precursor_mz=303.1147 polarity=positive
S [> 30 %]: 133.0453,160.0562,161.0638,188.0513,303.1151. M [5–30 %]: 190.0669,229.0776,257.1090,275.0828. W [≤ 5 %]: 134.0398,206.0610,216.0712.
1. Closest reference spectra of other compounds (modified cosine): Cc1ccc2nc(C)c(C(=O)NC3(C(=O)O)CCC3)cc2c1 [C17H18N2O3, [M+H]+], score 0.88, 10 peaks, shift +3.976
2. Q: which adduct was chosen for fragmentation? [M+H]+
3. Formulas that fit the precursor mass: C16H15FN2O3 (+2.5 ppm), C15H20ClFO3 (-3.6 ppm), C12H14N8S (+4.0 ppm), C10H17F3N2O5 (-5.1 ppm), C13H19FN2O3S (-8.7 ppm); 50 CHNOPSFCl formulas within 10 ppm
4. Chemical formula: C16H15FN2O3
5. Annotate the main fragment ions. 188.0513 C11H7FNO+, 161.0638 C10H8FN+, 160.0562 C10H7FN+
6. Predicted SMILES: Cc1nc2cc(F)ccc2cc1C(=O)NC1(C(=O)O)CCC1
7. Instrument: Bruker timsTOF Pro 2
8. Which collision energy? 20/40/60 eV combined
9. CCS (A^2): 170.9
